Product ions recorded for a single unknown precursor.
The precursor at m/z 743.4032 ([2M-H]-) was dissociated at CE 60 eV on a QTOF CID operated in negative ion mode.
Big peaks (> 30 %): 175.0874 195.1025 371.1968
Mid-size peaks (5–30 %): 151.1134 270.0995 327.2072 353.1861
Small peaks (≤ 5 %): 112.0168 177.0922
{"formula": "C21H28N2O4", "smiles": "CC(CC(=O)O)(C(=O)Nc1ccc(N2CCCC2=O)cc1)C1CCCCC1"}
